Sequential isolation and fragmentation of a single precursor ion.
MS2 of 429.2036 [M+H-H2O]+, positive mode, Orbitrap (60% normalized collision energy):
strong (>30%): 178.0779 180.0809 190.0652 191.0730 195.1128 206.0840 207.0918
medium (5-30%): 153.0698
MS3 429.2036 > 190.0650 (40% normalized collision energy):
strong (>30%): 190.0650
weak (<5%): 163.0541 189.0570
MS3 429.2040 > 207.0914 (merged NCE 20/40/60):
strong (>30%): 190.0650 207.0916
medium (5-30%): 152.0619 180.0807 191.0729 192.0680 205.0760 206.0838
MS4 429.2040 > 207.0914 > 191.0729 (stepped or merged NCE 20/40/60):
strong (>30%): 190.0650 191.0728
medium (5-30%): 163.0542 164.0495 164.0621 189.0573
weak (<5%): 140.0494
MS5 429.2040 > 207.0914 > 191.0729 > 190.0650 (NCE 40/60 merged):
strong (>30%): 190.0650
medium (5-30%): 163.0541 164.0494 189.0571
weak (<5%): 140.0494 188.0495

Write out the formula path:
C24H25N6O2+ -(C10H14N4O2)-> C14H11N2+ -(H2N)-> C14H9N+ -(H)-> C14H8N+
MolecularFormula:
C24H26N6O3
Assign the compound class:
Biphenyls and derivatives
Which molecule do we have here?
Olmesartan
Structure, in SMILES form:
CCCc1nc(C(C)(C)O)c(C(=O)O)n1Cc1ccc(-c2ccccc2-c2nn[nH]n2)cc1
